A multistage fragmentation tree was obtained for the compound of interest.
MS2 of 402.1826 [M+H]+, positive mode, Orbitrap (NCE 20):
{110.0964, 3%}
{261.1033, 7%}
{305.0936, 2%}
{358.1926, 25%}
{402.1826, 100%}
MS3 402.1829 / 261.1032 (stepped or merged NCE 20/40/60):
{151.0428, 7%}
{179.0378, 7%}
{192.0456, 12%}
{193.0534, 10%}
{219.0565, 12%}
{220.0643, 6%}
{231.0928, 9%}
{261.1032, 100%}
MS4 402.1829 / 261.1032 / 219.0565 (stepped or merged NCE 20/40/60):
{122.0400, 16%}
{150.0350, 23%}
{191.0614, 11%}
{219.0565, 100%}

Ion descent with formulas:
C21H25FN3O4+, minus C7H11NO2 gives C14H14FN2O2+, minus C3H6 gives C11H8FN2O2+
{"formula": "C21H24FN3O4", "smiles": "COc1c(N2CC3CCCNC3C2)c(F)cc2c(=O)c(C(=O)O)cn(C3CC3)c12", "name": "Moxifloxacin"}
